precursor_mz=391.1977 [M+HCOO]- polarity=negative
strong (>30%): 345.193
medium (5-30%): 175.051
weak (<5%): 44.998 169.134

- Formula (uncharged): C18H26N4O3
- Compound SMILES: C1CN(C(=O)Nc2cccc(NC(C)=O)c2)CCN(C(=O)C(C)C)C1
- Which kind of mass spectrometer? Orbitrap ID-X
- Which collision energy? NCE 20
